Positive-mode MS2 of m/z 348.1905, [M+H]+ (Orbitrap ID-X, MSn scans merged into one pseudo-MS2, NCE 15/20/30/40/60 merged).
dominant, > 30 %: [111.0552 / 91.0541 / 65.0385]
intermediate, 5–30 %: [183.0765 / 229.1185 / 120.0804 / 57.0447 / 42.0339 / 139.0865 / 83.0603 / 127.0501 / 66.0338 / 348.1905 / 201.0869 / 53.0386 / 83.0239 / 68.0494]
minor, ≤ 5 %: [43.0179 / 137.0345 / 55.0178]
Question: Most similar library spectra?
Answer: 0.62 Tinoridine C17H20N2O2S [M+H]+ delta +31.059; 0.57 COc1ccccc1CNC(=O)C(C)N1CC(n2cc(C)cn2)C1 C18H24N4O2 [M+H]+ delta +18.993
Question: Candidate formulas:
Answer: C11H22FN9O3 (+0.7 ppm), C9H24F3N9S (+1.4 ppm), C16H24F3N3O2 (+3.3 ppm), C18H25N3O4 (-3.7 ppm); 18 CHNOPSFCl formulas within 5 ppm
Question: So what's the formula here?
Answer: C18H25N3O4
Question: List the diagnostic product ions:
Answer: 91.0541 = benzyl/tropylium
Question: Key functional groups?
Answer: ester; tertiary amine; carbamate; benzene ring
Question: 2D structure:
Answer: CCOC(=O)NN=C1CCN(Cc2ccccc2)CC1C(=O)OCC
